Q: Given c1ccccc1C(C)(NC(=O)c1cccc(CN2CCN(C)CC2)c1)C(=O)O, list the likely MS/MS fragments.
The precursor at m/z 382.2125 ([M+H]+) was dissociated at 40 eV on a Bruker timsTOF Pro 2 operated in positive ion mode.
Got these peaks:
70.0660 3
91.0549 3
98.0843 6
99.0921 25
100.0998 10
103.0548 3
118.0417 3
119.0497 23
134.0606 47
135.0447 6
174.0921 4
193.1020 7
195.0808 6
217.1341 17
219.0813 3
221.0966 9
234.1608 100
235.1554 16
236.1079 7
237.0921 3
CCS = 198.5
